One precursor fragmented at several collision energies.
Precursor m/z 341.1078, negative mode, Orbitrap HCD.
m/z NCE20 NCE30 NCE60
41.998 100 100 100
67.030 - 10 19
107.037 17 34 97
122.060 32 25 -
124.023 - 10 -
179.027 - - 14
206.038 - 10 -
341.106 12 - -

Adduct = [M-H]-
Fragments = 67.030 C3H3N2-; 41.998 CNO-
Formula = C17H18N4O2S
Smiles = COc1ccccc1NC(=O)NCC(c1cccs1)n1cccn1
